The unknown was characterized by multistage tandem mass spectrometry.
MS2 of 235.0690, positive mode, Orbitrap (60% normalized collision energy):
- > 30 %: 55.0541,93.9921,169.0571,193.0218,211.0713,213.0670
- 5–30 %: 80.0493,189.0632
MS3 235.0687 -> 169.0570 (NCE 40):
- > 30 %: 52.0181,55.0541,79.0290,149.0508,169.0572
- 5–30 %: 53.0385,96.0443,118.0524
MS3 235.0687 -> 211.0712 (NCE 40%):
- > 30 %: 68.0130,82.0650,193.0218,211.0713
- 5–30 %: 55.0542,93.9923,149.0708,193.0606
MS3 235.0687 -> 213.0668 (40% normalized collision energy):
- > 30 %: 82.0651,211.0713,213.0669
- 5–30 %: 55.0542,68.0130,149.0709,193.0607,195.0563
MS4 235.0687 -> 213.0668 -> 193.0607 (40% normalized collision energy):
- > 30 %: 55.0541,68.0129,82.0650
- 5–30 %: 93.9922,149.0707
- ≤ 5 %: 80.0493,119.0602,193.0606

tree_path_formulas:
C9H10F3N2O2+ -(CH3FO2)-> C8H7F2N2+
How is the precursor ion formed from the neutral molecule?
[M+H]+
Provide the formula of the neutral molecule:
C9H9F3N2O2
Molecular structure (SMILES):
O=C(O)c1c(C(F)(F)F)nc2n1CCCC2
